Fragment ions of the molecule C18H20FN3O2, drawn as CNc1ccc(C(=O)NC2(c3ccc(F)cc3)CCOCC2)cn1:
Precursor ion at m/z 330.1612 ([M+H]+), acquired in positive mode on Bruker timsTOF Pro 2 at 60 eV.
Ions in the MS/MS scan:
strong (>30%): 107.0609 [C6H7N2+] 121.0404 152.0826
medium (5-30%): 135.0562 109.0766 [C6H9N2+] 80.0497 [C5H6N+] 94.0529 [C5H6N2+] 78.0341 [C5H4N+] 150.0668 [C7H8N3O+] 109.0454 [C7H6F+] 137.0592
weak (<5%): 93.0451 [C5H5N2+] 83.0608 92.0372 [C5H4N2+] 133.0420
CCS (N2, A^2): 187.9
